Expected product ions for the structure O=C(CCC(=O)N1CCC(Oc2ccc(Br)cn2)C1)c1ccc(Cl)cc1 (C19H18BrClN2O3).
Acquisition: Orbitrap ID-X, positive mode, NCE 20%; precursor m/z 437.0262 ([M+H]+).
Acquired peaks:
70.065, 11% C4H8N+
195.021, 100% C10H8ClO2+
225.986, 4% C9H9BrNO+
243.013, 48% C9H12BrN2O+
246.068, 3% C14H13ClNO+
264.079, 18% C14H15ClNO2+
437.026, 14% C19H19BrClN2O3+
